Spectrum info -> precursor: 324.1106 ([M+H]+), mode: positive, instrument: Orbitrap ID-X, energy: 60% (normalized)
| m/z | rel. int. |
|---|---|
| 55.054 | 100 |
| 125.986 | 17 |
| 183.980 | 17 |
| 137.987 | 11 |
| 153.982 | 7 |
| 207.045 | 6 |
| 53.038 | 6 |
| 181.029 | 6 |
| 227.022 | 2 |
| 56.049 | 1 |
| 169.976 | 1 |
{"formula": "C15H18ClN3O3", "groups": "amide; tertiary amine; nitro; benzene ring; piperazine; aryl chloride", "smiles": "O=C(c1ccc([N+](=O)[O-])cc1Cl)N1CCN(CC2CC2)CC1"}
